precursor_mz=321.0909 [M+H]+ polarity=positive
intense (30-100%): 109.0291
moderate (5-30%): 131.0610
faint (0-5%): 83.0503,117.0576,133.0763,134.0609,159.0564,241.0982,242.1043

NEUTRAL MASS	320.0831
CANDIDATE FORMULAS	C15H16N2O4S (+1.7 ppm), C10H14ClF5N4 (+2.8 ppm), C16H17FN2S2 (+6.0 ppm); 78 CHNOPSFCl formulas within 10 ppm
FORMULA	C15H16N2O4S
FRAGMENTS	133.0763 C8H9N2+, 131.0610 C8H7N2+, 109.0291 C6H5O2+
SMILES	Cc1occc1C(=O)Nc1cccc2c1CCN2S(C)(=O)=O
INSTRUMENT	Bruker timsTOF Pro 2
COLLISION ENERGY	40 eV
CCS	175.7
